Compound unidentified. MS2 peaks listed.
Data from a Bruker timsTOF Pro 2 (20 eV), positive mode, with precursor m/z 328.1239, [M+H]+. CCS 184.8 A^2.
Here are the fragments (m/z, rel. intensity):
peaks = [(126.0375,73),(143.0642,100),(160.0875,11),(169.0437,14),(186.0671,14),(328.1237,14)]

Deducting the [M+H]+ adduct from the precursor gives 328.1239 - 1.0073 = 327.1166 Da.
Of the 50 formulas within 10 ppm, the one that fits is C16H17N5OS (+3.8 ppm, RDBE 11).
Proposed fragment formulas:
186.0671 C10H8N3O+, loss of C6H10N2S
169.0437 C7H9N2OS+, loss of C9H9N3
160.0875 C9H10N3+, loss of C7H8N2OS
143.0642 C6H11N2S+, loss of C10H7N3O
126.0375 C6H8NS+, loss of C10H10N4O
So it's CCc1nc(CNC(=O)Nc2cnn(-c3ccccc3)c2)cs1, which fits C16H17N5OS.
